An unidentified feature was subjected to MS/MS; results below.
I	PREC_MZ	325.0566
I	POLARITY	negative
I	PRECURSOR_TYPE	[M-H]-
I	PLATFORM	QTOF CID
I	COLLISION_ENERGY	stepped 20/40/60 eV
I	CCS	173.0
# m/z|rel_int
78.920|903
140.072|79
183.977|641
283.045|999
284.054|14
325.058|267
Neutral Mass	326.0630
Precursor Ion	C14H18BrN2O2-
Fragments	283.045 C12H16BrN2O-, 183.977 C7H7BrN-, 78.920 Br-
Neutral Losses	C2H2O (ketene) to 283.045
Diagnostic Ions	78.920 = bromide
Formula	C14H19BrN2O2
Rdbe	6
Groups	amide, benzene ring, aryl bromide
Smiles	CC(=O)NC(C(=O)Nc1ccc(Br)c(C)c1)C(C)C
